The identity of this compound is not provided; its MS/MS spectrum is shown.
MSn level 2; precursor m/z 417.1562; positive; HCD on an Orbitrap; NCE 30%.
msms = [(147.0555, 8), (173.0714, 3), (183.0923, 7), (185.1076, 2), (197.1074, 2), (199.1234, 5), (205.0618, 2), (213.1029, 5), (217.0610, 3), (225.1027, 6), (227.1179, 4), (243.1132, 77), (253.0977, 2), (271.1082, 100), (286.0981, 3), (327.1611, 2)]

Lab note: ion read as [M+H-H2O]+, so M = 417.1562 + 17.0033 = 434.1595 Da.
Even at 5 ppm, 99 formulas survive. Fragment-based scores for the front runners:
C14H24FN8O5P +0.8 ppm, 100%
C23H22N4O5 +1.1 ppm, 100%
C12H26F3N8O2PS +1.3 ppm, 99%
Rather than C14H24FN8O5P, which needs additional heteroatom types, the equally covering C23H22N4O5 is selected (+1.1 ppm, RDBE 15).
Fragment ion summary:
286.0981 C18H12N3O+, loss of C5H9NO3
271.1082 C15H15N2O3+, loss of C8H6N2O
243.1132 C14H15N2O2+, loss of C9H6N2O2
227.1179 C14H15N2O+, loss of C9H6N2O3
225.1027 C14H13N2O+, loss of C9H8N2O3
213.1029 C13H13N2O+, loss of C10H8N2O3
199.1234 C13H15N2+, loss of C10H6N2O4
183.0923 C12H11N2+, loss of C11H10N2O4
147.0555 C8H7N2O+, loss of C15H14N2O3
Compound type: Diazanaphthalenes / Benzodiazines
Conclusion: Tryptoquivaline Q, C23H22N4O5, CC1(C)NC2N(C1=O)c1ccccc1C2(O)CC(C(=O)O)n1cnc2ccccc2c1=O.
